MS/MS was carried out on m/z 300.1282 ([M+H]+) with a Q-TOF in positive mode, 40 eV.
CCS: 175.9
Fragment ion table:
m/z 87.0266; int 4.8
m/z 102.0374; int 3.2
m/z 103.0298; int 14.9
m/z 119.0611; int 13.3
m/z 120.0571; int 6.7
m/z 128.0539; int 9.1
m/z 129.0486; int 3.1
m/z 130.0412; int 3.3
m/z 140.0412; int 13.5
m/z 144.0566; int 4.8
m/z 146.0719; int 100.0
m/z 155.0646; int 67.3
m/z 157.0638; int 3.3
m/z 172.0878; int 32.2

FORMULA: C15H17N5S
GROUPS: aniline nitrogen, nitrile, pyridine, piperazine, thiazole
SMILES: CCc1cnc(N2CCN(c3ccc(C#N)cn3)CC2)s1
